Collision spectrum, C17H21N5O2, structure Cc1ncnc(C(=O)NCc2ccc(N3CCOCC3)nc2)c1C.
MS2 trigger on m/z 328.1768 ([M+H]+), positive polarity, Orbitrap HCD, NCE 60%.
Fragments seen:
- 85.052 (12)
- 92.049 (3)
- 106.065 (17)
- 107.060 (5)
- 109.076 (6)
- 122.060 (3)
- 132.068 (16)
- 133.076 (11)
- 134.083 (4)
- 147.092 (3)
- 176.082 (35)
- 177.102 (100)
- 220.108 (27)
